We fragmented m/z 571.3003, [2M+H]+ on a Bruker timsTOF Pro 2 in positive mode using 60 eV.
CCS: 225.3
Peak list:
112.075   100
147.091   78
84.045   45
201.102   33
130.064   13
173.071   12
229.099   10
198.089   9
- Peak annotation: 201.102 C12H13N2O+, 173.071 C10H9N2O+, 147.091 C9H11N2+, 112.075 C6H10NO+, 84.045 C4H6NO+
- Formula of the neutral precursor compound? C16H19N3O2
- Output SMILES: CCc1ccccc1-c1noc(C2CC(=O)N(CC)C2)n1
